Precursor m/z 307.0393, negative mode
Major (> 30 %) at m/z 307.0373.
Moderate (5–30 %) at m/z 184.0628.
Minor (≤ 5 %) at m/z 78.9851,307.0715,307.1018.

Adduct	[M-H]-
Formula	C13H12N2O5S
Precursor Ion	C13H11N2O5S-
Rdbe	9
Smiles	COC(=O)c1c(S(C)(=O)=O)[nH]c(-c2ccccc2)nc1=O
Instrument	Orbitrap ID-X
Collision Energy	NCE 20%
